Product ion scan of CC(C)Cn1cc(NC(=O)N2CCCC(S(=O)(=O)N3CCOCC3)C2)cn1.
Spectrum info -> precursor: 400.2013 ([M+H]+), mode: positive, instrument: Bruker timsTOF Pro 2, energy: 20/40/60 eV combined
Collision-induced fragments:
84.081   0.350
110.035   0.395
112.076   0.021
114.055   0.049
166.098   0.382
193.109   0.021
197.129   0.165
235.112   0.057
249.171   0.103
261.091   0.082
313.133   0.211
400.202   1.000
